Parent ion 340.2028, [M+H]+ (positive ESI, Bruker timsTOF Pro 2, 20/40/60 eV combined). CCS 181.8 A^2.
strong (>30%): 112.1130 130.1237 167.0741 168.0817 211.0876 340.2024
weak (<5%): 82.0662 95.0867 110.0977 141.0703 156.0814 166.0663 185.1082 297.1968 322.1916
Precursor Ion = C20H26N3O2+
Formula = C20H25N3O2
Smiles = CC1CN(C(=O)NCc2cccc(-c3ccccn3)c2)CC(C)(C)O1
Name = 2,2,6-trimethyl-N-{[3-(pyridin-2-yl)phenyl]methyl}morpholine-4-carboxamide
